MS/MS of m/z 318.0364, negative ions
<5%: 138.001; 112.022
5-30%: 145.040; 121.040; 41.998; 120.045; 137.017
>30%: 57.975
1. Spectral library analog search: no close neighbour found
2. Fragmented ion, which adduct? [M-H]-
3. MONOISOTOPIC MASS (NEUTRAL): 319.0449
4. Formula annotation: C14H13N3O2S2
5. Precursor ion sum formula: C14H12N3O2S2-
6. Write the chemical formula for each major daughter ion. 138.001 C6H4NOS-, 137.017 C6H5N2S-, 120.045 C7H6NO-, 57.975 CNS-, 41.998 CNO-
7. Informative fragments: 41.998 = cyanate
8. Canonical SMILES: Cc1cc(C(N)=O)c(NC(=S)NC(=O)c2ccccc2)s1
9. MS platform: Orbitrap ID-X
10. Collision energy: NCE 60%
